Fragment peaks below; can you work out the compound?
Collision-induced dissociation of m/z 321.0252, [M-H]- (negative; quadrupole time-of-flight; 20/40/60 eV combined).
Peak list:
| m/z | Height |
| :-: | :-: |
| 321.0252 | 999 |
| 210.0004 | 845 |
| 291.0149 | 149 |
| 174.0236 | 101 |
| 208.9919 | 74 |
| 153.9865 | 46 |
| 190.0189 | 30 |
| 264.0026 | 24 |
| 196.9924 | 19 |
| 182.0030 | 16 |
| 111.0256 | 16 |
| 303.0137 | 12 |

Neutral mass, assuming [M-H]-: 321.0252 + 1.0073 = 322.0325 Da.
Accurate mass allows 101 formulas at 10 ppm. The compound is C15H9ClF2N2O2 (+1.3 ppm, 11 rings plus double bonds).
Main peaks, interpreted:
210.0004 C9H4ClFN2O-, loss of C6H4FO
208.9919 C9H3ClFN2O-, loss of C6H5FO
174.0236 C9H3FN2O-, loss of C6H5ClFO
Assign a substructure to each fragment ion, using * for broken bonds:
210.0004 *Cc1nc2cc(F)c(Cl)cc2c(=O)[nH]1
208.9919 *Cc1nc2cc(F)c(Cl)cc2c(=O)[nH]1
174.0236 *Cc1nc2cc(F)c(*)cc2c(=O)[nH]1
Best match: O=c1[nH]c(COc2ccc(F)cc2)nc2cc(F)c(Cl)cc12 [C15H9ClF2N2O2]
